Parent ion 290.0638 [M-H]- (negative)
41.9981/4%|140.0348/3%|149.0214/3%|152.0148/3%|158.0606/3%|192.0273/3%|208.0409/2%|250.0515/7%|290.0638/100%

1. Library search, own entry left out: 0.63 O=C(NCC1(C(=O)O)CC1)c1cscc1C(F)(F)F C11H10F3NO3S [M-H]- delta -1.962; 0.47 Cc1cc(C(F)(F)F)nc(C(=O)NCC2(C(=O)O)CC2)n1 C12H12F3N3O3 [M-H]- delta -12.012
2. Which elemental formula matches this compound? C12H12F3NO4
3. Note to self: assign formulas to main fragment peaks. 250.0515 C12H9FNO4-; 192.0273 C7H5F3NO2-; 152.0148 C7H3FNO2-; 149.0214 C6H4F3O-; 41.9981 CNO-
4. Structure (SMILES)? Cc1occ(C(F)(F)F)c1C(=O)NCC1(C(=O)O)CC1
5. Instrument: Orbitrap ID-X
6. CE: 20% (normalized)
